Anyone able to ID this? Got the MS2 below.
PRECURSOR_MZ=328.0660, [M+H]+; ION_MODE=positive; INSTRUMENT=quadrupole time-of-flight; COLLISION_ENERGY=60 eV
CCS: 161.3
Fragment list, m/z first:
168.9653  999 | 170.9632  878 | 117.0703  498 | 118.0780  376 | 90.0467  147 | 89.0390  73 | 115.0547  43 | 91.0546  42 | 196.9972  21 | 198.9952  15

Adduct [M+H]+ -> M = 328.0660 - 1.0073 = 327.0587 Da
Elemental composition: C13H18BrN3O2, +1.5 ppm, RDBE 6.
Peak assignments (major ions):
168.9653 C7H6Br+, loss of C6H13N3O2
118.0780 C9H10+, loss of C4H9BrN3O2
117.0703 C9H9+, loss of C4H10BrN3O2
115.0547 C9H7+, loss of C4H12BrN3O2
91.0546 C7H7+, loss of C6H12BrN3O2; benzyl/tropylium
90.0467 C7H6+, loss of C6H13BrN3O2
89.0390 C7H5+, loss of C6H14BrN3O2
Taken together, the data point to CC(Cc1ccc(Br)cc1)NC(=O)CNC(=O)CN (C13H18BrN3O2).
